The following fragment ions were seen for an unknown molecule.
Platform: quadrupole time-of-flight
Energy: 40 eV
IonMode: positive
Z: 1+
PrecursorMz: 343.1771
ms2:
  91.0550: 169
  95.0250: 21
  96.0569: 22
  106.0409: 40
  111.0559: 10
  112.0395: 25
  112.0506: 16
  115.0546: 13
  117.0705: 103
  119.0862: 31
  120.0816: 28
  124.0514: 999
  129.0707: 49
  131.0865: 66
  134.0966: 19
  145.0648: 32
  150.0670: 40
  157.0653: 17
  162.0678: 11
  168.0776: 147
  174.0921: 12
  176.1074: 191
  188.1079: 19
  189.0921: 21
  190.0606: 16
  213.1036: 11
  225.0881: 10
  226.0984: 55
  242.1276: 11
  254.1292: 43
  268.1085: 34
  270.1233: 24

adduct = [M+H]+
neutral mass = 342.1692
fragments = 176.1074 C11H14NO+; 168.0776 C7H10N3O2+; 124.0514 C5H6N3O+; 117.0705 C9H9+; 91.0550 C7H7+
diagnostic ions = 91.0550 = benzyl/tropylium
formula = C18H22N4O3
rdbe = 10
groups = lactam, alcohol, benzene ring
name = (4S,5R)-4-({[6-(2-hydroxyethoxy)pyrazin-2-yl]amino}methyl)-1-methyl-5-phenylpyrrolidin-2-one
smiles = CN1C(=O)CC(CNc2cncc(OCCO)n2)C1c1ccccc1
